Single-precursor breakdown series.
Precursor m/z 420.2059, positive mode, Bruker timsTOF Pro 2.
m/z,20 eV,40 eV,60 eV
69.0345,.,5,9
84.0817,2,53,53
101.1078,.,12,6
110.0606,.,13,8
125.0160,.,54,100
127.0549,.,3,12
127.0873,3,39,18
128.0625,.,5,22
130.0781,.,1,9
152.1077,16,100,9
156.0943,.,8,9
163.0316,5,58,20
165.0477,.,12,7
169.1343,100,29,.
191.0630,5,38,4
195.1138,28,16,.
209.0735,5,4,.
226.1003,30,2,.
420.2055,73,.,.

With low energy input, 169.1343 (C9H17N2O+) is the prominent product ion; with high energy input, 125.0160 (C7H6Cl+) is.
1. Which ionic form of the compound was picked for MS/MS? [M+H]+
2. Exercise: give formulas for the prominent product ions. 226.1003 C12H17ClNO+; 191.0630 C12H12Cl+; 169.1343 C9H17N2O+; 165.0477 C10H10Cl+; 163.0316 C10H8Cl+; 152.1077 C9H14NO+; 128.0625 C10H8+; 127.0873 C6H11N2O+
3. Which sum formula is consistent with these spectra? C22H30ClN3O3
4. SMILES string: O=C(NCC1(c2ccc(Cl)cc2)CCOCC1)NC1CCN(C(=O)C2CC2)CC1
